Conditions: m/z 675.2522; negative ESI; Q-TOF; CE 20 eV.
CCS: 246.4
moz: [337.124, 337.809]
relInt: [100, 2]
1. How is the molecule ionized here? [2M-H]-
2. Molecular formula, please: C16H22N2O4S
